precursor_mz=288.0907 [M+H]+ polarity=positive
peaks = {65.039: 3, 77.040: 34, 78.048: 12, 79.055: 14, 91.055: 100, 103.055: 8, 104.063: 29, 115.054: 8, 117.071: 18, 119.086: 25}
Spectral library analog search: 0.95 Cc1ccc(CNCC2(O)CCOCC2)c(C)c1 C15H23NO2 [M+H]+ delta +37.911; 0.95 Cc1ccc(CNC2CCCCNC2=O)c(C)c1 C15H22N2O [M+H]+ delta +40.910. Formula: C12H17NO5S. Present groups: carboxylic acid; alcohol; sulfonamide; benzene ring. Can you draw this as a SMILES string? Cc1cc(C)c(S(=O)(=O)NCC(O)C(=O)O)c(C)c1. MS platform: Bruker timsTOF Pro 2. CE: 60 eV. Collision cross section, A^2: 163.8.
